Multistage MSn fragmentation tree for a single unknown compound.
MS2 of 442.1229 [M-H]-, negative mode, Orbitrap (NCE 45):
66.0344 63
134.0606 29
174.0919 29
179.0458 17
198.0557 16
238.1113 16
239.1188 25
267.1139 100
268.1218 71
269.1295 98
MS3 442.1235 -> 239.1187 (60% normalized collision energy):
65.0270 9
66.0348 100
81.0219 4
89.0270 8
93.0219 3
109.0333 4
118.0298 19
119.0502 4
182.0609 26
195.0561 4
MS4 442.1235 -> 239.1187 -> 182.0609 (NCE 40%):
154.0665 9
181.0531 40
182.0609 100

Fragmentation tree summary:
C22H21FN3O4S- -(C7H6FNO3S)-> C15H15N2O- -(C3H7N)-> C12H8NO-
{"formula": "C22H22FN3O4S", "smiles": "COc1ccc(CN(C(=O)c2cc(S(=O)(=O)Nc3ccccc3F)c[nH]2)C2CC2)cc1"}
